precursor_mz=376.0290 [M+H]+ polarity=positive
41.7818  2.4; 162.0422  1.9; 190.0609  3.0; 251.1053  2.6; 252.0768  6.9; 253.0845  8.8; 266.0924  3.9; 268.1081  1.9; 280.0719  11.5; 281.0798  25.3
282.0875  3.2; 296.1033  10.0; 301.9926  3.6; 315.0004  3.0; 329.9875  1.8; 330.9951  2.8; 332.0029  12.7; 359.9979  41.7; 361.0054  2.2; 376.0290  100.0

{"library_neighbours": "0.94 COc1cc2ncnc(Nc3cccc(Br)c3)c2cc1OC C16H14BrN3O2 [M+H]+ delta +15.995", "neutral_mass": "375.0219", "formula": "C16H14BrN3O3", "class": "Benzodiazines", "smiles": "n1cnc(Nc2ccc(O)c(Br)c2)c2cc(OC)c(OC)cc12", "name": "WHI-P154", "instrument": "Orbitrap ID-X", "collision_energy": "NCE 20/60 merged"}
